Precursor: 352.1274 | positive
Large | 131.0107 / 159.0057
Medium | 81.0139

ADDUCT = [M+H]+
NEUTRAL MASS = 351.1195
CANDIDATE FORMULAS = C19H20ClF2NO (-0.1 ppm), C8H18F4N7O2P (+1.6 ppm), C17H16F3N3O2 (+1.9 ppm); 78 CHNOPSFCl formulas within 10 ppm
FORMULA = C17H16F3N3O2
SMILES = Cc1noc(C23CCCC2CN(C(=O)c2c(F)ccc(F)c2F)C3)n1
INSTRUMENT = Bruker timsTOF Pro 2
COLLISION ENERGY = 60 eV
CCS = 169.7
